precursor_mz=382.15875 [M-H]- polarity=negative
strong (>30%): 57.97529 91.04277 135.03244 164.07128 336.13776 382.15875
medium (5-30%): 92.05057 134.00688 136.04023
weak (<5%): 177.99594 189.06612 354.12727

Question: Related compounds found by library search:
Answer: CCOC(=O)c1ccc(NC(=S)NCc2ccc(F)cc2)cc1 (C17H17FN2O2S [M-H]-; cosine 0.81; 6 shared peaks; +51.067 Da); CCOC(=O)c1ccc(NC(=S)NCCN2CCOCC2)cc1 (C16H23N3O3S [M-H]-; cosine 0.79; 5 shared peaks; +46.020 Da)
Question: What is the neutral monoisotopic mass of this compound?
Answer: 383.1667
Question: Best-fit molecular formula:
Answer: C21H25N3O2S
Question: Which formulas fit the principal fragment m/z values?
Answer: 164.07128 C9H10NO2-, 135.03244 C7H5NO2-, 92.05057 C6H6N-, 91.04277 C6H5N-, 57.97529 CNS-
Question: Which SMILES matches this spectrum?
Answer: CCOC(=O)c1ccc(NC(=S)N2CCN(Cc3ccccc3)CC2)cc1
Question: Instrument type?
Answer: Orbitrap ID-X, MSn scans merged into one pseudo-MS2
Question: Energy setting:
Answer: NCE 20/40/60 merged
